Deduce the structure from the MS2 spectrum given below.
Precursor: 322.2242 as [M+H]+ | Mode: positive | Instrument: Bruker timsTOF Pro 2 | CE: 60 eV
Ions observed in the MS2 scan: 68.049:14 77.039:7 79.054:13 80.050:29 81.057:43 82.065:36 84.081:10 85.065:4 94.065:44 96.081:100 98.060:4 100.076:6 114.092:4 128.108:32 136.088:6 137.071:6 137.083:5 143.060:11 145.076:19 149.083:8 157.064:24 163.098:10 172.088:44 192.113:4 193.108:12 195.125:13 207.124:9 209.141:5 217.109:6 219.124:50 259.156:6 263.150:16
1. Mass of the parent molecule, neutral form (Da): 321.2165
2. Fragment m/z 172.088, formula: C10H10N3+
3. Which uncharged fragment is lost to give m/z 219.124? C5H13NO
4. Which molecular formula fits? C16H27N5O2
5. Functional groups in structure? methoxy, tertiary amine, aniline nitrogen, morpholine, pyrrolidine, pyrimidine
6. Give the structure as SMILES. COC1CC(CN(C)c2cc(N3CCOCC3)ncn2)N(C)C1
